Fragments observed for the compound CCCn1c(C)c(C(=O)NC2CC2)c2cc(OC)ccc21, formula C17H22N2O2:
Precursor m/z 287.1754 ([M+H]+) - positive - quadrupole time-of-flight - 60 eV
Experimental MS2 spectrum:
(145.053,100%);(173.048,70%);(117.058,68%);(188.071,20%) = C11H10NO2+;(160.076,16%) = C10H10NO+;(172.040,14%);(90.047,14%);(89.039,8%);(116.050,8%);(130.066,8%) = C9H8N+;(131.073,5%) = C9H9N+;(144.081,5%) = C10H10N+;(144.045,5%);(133.065,3%);(147.069,3%);(158.060,3%) = C10H8NO+
CCS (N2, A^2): 239.4
